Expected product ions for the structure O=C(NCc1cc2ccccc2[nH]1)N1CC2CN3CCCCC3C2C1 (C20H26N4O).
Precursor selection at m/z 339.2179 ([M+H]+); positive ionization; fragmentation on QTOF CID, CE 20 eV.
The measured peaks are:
above 30% of base peak | 339.2190 [C20H27N4O+] 130.0657 [C9H8N+] 210.1608 [C11H20N3O+]
5-30% | 167.1552 [C10H19N2+] 222.1609 [C12H20N3O+] 193.1344 [C11H17N2O+]
Ion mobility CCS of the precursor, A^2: 171.9
